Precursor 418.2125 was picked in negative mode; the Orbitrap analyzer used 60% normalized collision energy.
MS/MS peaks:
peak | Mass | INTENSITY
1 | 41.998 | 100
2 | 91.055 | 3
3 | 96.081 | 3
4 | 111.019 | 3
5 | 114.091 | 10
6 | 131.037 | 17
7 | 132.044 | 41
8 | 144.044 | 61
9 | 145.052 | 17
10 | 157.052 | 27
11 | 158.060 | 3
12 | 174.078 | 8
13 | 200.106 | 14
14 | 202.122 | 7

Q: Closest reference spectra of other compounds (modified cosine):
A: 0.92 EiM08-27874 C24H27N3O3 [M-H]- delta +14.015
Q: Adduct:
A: [M-H]-
Q: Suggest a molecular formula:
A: C25H29N3O3
Q: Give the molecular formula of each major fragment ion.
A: 200.106 C13H14NO-, 157.052 C10H7NO-, 145.052 C9H7NO-, 144.044 C9H6NO-, 132.044 C8H6NO-, 131.037 C8H5NO-, 114.091 C6H12NO-, 41.998 CNO-
Q: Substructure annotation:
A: amide, lactam, methoxy, benzene ring, indole
Q: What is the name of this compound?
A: EiM08-27871
Q: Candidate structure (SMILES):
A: COc1ccc2[nH]cc(CCNC(=O)C(CC(C)C)N3Cc4ccccc4C3=O)c2c1
